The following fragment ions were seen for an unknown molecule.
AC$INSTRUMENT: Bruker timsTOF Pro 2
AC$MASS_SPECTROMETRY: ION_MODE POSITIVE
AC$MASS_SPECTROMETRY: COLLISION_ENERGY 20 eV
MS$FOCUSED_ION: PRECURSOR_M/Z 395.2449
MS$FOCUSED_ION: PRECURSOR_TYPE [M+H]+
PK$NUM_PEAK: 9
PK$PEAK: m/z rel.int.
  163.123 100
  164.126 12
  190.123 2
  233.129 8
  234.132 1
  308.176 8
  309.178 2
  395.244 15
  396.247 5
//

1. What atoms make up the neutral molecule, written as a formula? C23H30N4O2
2. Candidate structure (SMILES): C1COCCN1Cc1ccc(CNC(=O)N2CCN(c3ccccc3)CC2)cc1
